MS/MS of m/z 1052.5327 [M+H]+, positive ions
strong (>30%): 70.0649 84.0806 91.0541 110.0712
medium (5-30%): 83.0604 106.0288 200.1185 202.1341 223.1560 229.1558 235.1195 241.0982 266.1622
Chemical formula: C52H69N13O11. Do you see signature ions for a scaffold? 110.0712 = histidine immonium; 91.0541 = benzyl/tropylium; 70.0649 = pyrrolinium (proline/pyrrolidine immonium). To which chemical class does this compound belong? Carboxylic acids and derivatives / Amino acids, peptides, and analogues. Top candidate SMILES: CCC(C)C(NC(=O)C1CCCN1C(=O)C(Cc1cnc[nH]1)NC(=O)C(CCCCNC(=O)C(CCCN=C(N)N)NC(=O)OCc1ccccc1)NC(=O)C(Cc1ccc(O)cc1)NC(=O)c1cccnc1)C(=O)O. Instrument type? Orbitrap ID-X. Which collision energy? NCE 20/45/60 merged.
